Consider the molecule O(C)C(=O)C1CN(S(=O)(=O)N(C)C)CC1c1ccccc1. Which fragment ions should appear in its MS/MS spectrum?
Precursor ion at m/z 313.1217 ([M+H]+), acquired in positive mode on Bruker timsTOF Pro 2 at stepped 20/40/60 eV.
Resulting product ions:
91.0553[10]|108.0121[22]|115.0553[11]|117.0711[10]|127.0553[11]|129.0708[13]
135.0273[15]|144.0817[10]|145.0673[16]|162.0384[8]|172.0769[26]|208.0437[40]
236.0384[10]|268.0645[11]|281.0959[100]|313.1223[17]
